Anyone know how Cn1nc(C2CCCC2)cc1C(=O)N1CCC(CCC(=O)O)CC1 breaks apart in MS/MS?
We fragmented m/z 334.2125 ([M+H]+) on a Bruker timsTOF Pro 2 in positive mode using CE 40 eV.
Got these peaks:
Abundant | 334.2123 [C18H28N3O3+], 109.0399 [C5H5N2O+], 177.1029 [C10H13N2O+], 95.0858 [C7H11+], 266.1505 [C13H20N3O3+]
Less abundant | 138.0918 [C8H12NO+], 81.0697 [C6H9+], 123.0806 [C8H11O+], 166.0868 [C9H12NO2+], 140.1075 [C8H14NO+], 96.0809 [C6H10N+], 248.1388 [C13H18N3O2+]
CCS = 190.6
